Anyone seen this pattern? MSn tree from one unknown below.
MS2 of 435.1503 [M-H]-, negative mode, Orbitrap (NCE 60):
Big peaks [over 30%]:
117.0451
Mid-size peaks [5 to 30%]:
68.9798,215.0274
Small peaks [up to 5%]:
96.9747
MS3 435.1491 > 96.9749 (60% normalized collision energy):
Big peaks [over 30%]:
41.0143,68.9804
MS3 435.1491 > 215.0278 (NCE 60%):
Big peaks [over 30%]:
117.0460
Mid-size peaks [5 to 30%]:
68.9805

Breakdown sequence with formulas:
C23H23N4O3S- -(C12H16N2O2)-> C11H7N2OS-
Candidate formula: C23H24N4O3S. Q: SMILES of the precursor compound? O=C(Cc1csc(Nc2ccccc2)n1)N1CCN(Cc2ccc3c(c2)OCO3)CC1.
